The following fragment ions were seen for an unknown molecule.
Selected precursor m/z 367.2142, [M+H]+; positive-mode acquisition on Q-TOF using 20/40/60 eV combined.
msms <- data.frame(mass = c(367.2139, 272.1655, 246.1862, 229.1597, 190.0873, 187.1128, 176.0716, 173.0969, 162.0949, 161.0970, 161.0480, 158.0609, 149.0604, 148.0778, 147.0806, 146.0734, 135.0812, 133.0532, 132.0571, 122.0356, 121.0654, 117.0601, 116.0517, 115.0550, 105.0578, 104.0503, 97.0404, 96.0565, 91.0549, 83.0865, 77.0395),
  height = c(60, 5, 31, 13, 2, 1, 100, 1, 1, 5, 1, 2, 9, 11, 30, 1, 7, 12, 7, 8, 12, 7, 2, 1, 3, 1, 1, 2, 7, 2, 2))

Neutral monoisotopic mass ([M+H]+): 367.2142 - 1.0073 = 366.2069 Da
The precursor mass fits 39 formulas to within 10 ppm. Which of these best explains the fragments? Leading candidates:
C14H26N10S +1.8 ppm, 100%
C21H26N4O2 +3.7 ppm, 100%
C16H24F2N8 -6.2 ppm, 100%
Although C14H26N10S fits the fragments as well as C21H26N4O2 does, the formula is C21H26N4O2 (+3.7 ppm, RDBE 11).
Going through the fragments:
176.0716 C10H10NO2+, loss of C11H17N3
148.0778 C9H10NO+, loss of C12H17N3O
147.0806 C10H11O+, loss of C11H16N4O
133.0532 C6H5N4+, loss of C15H22O2
122.0356 C5H4N3O+, loss of C16H23NO
121.0654 C8H9O+, loss of C13H18N4O; methoxybenzyl
91.0549 C7H7+, loss of C14H20N4O2; benzyl/tropylium
Assign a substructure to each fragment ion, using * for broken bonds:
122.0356 *C(=O)Nc1ccncn1
All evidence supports C21H26N4O2 with the connectivity COc1ccc2c(c1)CN(C(=O)Nc1ccncn1)C(C1CCCCC1)C2.
